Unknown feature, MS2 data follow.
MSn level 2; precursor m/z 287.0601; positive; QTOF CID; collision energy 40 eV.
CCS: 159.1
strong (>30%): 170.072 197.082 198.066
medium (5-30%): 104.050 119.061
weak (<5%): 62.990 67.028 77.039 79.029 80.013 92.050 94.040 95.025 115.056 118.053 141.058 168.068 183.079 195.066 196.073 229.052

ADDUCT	[M+H]+
FORMULA	C13H10N4O2S
SMILES	O=C(O)CSc1ccc2nnc(-c3ccccc3)n2n1
